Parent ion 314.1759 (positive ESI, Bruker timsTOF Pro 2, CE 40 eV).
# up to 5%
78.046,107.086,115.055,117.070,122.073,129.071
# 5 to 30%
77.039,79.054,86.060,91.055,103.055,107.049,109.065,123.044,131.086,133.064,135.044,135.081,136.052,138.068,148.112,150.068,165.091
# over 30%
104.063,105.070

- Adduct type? [M+H]+
- Give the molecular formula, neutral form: C19H23NO3
- Which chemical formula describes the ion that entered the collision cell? C19H24NO3+
- Exercise: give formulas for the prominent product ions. 165.091 C10H13O2+, 138.068 C8H10O2+, 136.052 C8H8O2+, 107.049 C7H7O+, 105.070 C8H9+, 104.063 C8H8+, 91.055 C7H7+, 86.060 C4H8NO+
- Functional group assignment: amide, methoxy, benzene ring
- Output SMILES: COc1cc(C)ccc1OC(C)C(=O)NCCc1ccccc1
- What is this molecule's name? 2-(2-methoxy-4-methylphenoxy)-N-(2-phenylethyl)propanamide
